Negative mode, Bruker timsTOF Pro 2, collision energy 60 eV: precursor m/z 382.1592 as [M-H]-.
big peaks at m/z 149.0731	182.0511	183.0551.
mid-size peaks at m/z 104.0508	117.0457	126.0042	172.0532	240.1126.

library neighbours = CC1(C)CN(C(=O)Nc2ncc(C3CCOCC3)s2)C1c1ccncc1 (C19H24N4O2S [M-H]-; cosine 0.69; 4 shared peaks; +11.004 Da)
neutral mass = 383.1667
candidate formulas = C21H25N3O2S (-0.7 ppm), C10H25ClF3N7O3 (+1.4 ppm), C22H26NO3P (+3.8 ppm), C15H25ClF3N5O (-9.1 ppm); 78 CHNOPSFCl formulas within 10 ppm
formula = C21H25N3O2S
smiles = c1(C2CCOCC2)cnc(NC(=O)N2CC3(CCC3)C2c2ccccc2)s1
